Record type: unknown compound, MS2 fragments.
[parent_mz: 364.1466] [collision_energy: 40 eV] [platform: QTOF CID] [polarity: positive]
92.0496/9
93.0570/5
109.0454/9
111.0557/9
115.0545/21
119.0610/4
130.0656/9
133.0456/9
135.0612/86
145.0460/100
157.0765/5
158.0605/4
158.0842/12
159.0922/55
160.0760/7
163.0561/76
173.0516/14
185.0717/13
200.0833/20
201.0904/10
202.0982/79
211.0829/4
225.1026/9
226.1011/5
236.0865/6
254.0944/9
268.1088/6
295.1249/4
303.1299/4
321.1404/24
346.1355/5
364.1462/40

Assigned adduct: [M+H]+. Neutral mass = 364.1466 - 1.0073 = 363.1393 Da.
formula_candidates=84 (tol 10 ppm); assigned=C21H18FN3O2; error=+2.8 ppm; rdbe=14
Candidate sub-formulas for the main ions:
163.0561 C10H8FO+, loss of C11H11N3O
159.0922 C10H11N2+, loss of C11H8FNO2
145.0460 C10H6F+, loss of C11H13N3O2
135.0612 C9H8F+, loss of C12H11N3O2
115.0545 C9H7+, loss of C12H12FN3O2
Fragment-to-structure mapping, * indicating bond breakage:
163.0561 *C(=O)C1CC1c1ccc(F)cc1
135.0612 *C1CC1c1ccc(F)cc1
115.0545 *c1ccc(C2CC2*)cc1
Solution: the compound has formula C21H18FN3O2 and SMILES c1cc(C)nc(Oc2ccc(NC(=O)C3CC3c3ccc(F)cc3)cc2)n1.
